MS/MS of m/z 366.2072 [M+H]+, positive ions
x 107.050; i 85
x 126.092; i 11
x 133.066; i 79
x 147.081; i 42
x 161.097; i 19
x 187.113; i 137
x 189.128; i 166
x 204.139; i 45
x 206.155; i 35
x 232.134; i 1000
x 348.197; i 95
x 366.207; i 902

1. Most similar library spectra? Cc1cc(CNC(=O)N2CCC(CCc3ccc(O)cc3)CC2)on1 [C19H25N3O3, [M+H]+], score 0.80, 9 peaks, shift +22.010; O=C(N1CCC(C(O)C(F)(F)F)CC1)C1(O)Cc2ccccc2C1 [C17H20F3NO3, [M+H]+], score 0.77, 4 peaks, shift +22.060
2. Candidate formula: C23H27NO3
3. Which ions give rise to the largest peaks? 348.197 C23H26NO2+, 232.134 C14H18NO2+, 189.128 C13H17O+, 187.113 C13H15O+, 107.050 C7H7O+
4. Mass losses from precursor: H2O (water) to 348.197
5. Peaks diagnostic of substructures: 107.050 = hydroxybenzyl
6. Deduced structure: c1ccc2c(c1)CC(O)(C(=O)N1CCC(CCc3ccc(O)cc3)CC1)C2
7. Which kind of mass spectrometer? Bruker timsTOF Pro 2
8. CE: 20 eV
9. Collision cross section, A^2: 193.5
